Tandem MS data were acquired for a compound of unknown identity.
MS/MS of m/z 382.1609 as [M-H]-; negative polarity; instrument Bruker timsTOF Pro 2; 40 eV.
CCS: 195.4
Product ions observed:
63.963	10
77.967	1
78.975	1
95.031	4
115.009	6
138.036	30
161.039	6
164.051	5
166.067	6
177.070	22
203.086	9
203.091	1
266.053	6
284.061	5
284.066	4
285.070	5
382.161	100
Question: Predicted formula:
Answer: C18H26FN3O3S
Question: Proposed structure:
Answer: CC1CCCN(S(=O)(=O)NC2CCN(C(=O)c3ccccc3F)CC2)C1
